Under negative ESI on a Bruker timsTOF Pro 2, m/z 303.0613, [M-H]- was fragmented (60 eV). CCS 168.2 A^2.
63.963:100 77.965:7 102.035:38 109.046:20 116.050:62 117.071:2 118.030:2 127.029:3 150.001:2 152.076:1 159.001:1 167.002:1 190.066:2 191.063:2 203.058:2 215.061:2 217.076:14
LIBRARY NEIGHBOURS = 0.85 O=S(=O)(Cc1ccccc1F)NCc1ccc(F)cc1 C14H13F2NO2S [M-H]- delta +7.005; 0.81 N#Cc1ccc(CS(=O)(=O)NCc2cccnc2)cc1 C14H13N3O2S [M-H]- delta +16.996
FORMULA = C15H13FN2O2S
FRAGMENTS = 116.050 C8H6N-, 109.046 C7H6F-, 102.035 C7H4N-, 77.965 NO2S-, 63.963 O2S-
SMILES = N#Cc1cccc(CNS(=O)(=O)Cc2ccccc2F)c1
